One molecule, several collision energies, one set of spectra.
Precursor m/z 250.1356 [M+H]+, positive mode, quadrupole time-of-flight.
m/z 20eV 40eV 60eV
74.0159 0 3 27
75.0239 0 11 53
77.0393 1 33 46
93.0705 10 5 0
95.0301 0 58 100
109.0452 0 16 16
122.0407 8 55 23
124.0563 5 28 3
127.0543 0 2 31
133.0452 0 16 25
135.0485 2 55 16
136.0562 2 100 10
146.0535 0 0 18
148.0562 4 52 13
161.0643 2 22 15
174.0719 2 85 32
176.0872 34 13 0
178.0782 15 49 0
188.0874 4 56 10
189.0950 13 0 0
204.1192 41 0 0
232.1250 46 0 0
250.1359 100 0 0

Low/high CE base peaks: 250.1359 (C13H17FN3O+) / 95.0301 (C6H4F+).
Formula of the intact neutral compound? C13H16FN3O
In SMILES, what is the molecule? CCC(C)(O)Cc1cn(-c2ccccc2F)nn1
